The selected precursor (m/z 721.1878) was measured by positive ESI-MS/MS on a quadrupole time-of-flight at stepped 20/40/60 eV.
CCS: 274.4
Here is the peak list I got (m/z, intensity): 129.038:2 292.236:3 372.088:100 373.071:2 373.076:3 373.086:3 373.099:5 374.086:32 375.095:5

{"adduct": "[2M+Na]+", "neutral_mass": "349.0993", "formula": "C17H17ClFN3O2", "precursor_ion": "C34H34Cl2F2N6NaO4+", "rdbe": "10"}
